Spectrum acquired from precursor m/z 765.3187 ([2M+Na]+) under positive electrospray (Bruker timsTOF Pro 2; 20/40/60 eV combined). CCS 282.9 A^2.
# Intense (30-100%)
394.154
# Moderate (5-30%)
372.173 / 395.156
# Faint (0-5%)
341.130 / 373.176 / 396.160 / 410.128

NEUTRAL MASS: 371.1645
FORMULA: C20H22FN3O3
RDBE: 11
